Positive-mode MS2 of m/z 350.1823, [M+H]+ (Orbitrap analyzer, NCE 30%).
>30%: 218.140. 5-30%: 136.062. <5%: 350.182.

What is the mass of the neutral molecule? 349.1750
Formulas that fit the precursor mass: C16H23N5O4 (+0.1 ppm), C16H31NO3S2 (+1.4 ppm), C13H27ClF3N3O2 (+1.8 ppm), C11H23F4N5O3 (+3.8 ppm); 18 CHNOPSFCl formulas within 5 ppm
Determine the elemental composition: C16H23N5O4
Product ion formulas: 218.140 C11H16N5+; 136.062 C5H6N5+
What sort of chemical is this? Nucleosides, nucleotides, and analogues / Purine nucleosides
Q: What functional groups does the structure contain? alcohol, imidazole, pyrimidine
Which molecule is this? N6-Cyclohexyladenosine
Molecular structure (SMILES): OCC1OC(n2cnc3c(NC4CCCCC4)ncnc32)C(O)C1O
